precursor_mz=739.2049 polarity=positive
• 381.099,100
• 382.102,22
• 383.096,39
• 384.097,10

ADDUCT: [2M+Na]+
FORMULA: C19H19ClN2O3
INSTRUMENT: Bruker timsTOF Pro 2
COLLISION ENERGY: 40 eV
CCS: 278.4
